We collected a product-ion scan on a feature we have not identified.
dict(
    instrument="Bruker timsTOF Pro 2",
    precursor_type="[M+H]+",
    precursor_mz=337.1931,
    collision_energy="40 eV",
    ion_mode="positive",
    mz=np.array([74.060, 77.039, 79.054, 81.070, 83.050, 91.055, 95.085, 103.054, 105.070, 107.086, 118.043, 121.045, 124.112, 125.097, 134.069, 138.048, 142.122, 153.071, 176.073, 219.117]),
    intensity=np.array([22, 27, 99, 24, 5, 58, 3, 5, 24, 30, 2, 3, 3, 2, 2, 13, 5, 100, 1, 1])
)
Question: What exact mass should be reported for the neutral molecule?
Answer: 336.1849
Question: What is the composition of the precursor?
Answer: C18H26FN2O3+
Question: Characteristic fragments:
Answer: 77.039 = phenyl
Question: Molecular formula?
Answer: C18H25FN2O3
Question: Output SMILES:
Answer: COc1cc(C(C)NC(=O)NC2CCOC(C3CC3)C2)ccc1F
